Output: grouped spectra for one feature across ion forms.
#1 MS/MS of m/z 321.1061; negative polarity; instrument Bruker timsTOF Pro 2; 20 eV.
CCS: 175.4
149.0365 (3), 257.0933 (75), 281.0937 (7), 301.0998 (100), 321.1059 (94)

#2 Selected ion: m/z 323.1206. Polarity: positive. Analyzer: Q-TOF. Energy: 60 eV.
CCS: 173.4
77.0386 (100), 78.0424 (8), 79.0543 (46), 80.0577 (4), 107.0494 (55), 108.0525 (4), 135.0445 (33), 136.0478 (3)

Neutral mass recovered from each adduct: 322.1134 from 321.1061 as [M-H]-, 322.1133 from 323.1206 as [M+H]+.
Question: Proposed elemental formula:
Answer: C16H16F2N2O3
Question: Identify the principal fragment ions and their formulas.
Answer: from the [M-H]- precursor, 301.0998 C16H14FN2O3-; 281.0937 C16H13N2O3-; 257.0933 C14H13N2O3-
Question: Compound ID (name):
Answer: N-{[6-(2,2-difluoroethoxy)pyridin-2-yl]methyl}-3-hydroxy-4-methylbenzamide
Question: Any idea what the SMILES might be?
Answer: Cc1ccc(C(=O)NCc2cccc(OCC(F)F)n2)cc1O
